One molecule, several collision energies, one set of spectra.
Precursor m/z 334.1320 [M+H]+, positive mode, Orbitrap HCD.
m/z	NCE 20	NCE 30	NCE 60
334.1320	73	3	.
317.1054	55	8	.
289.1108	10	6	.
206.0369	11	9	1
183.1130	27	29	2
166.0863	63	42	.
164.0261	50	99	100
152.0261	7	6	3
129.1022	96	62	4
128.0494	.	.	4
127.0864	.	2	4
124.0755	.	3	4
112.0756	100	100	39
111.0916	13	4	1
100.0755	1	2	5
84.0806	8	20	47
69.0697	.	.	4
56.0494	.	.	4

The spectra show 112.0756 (C6H10NO+) as the strongest signal at low energy, with 164.0261 (C9H7ClN+) taking its place at high energy.
Formula: C17H20ClN3O2
Smiles: NC(=O)C1CCCN(C(=O)CCn2ccc3cc(Cl)ccc32)C1
